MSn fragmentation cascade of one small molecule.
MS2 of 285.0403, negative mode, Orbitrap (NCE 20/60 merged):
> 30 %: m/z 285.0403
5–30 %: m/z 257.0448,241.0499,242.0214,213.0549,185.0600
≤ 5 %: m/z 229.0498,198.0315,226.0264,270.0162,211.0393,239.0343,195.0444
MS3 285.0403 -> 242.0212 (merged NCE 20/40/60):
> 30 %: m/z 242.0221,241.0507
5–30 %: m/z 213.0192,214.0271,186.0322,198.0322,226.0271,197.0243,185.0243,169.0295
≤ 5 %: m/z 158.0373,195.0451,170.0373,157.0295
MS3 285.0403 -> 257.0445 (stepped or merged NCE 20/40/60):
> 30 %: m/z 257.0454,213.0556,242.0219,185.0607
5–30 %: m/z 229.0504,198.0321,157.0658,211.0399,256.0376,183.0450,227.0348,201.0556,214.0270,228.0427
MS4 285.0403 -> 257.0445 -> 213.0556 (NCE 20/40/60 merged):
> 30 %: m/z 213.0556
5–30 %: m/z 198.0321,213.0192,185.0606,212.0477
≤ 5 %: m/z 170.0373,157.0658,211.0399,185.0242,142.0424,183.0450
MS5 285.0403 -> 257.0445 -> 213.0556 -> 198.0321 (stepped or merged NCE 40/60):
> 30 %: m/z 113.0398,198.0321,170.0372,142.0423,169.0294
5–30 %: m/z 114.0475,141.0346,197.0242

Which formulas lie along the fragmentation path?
C15H9O6- -(C2H3O)-> C13H6O5-
C15H9O6- -(CO)-> C14H9O5- -(CO2)-> C13H9O3- -(CH3)-> C12H6O3-
Identify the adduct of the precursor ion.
[M-H]-
Anyone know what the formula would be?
C15H10O6
Substance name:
3-hydroxymorindone
Which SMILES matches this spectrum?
Cc1c(O)cc2c(c1O)C(=O)c1ccc(O)c(O)c1C2=O
